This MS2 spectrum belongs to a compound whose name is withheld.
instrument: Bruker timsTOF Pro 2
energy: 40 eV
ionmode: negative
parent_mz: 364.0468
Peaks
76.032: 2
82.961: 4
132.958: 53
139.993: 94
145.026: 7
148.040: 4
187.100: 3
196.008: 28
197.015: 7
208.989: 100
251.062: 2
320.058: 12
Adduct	[M-H]-
Neutral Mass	365.0545
Precursor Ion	C14H13F3NO5S-
Fragments	196.008 C8H6NO3S-; 139.993 C6H4O2S-; 132.958 CF3O2S-
Formula	C14H14F3NO5S
Rdbe	7
Groups	carboxylic acid, amide, benzene ring, piperidine, trifluoromethyl
Name	1-(4-trifluoromethanesulfonylbenzoyl)piperidine-3-carboxylic acid
Smiles	O=C(O)C1CCCN(C(=O)c2ccc(S(=O)(=O)C(F)(F)F)cc2)C1
